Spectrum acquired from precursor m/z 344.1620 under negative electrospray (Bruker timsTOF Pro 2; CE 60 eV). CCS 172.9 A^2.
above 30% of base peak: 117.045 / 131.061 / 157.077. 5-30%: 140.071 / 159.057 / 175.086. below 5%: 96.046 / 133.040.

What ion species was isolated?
[M-H]-
Neutral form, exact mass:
345.1689
Formula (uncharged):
C18H23N3O4
Structure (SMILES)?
C1CCN(CC(=O)N2c3ccccc3NC(=O)C2(C)C)CC1C(=O)O
